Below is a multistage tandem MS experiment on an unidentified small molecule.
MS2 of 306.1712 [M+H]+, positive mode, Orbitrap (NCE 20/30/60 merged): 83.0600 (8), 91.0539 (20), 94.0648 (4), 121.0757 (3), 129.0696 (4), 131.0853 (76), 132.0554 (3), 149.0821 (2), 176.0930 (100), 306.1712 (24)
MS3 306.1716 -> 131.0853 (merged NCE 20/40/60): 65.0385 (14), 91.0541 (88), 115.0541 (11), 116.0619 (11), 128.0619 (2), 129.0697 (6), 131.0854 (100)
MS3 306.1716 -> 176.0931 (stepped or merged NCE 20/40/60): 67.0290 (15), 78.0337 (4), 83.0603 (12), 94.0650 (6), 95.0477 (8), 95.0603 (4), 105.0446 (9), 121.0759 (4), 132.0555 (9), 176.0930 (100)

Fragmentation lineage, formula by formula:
C18H20N5+ -(C8H9N5)-> C10H11+
C18H20N5+ -(C10H10)-> C8H10N5+
Formula	C18H19N5
Smiles	Cc1cnn(-c2cc(NC3CCCc4ccccc43)ncn2)c1
Name	6-(4-methyl-1H-pyrazol-1-yl)-N-(1,2,3,4-tetrahydronaphthalen-1-yl)pyrimidin-4-amine
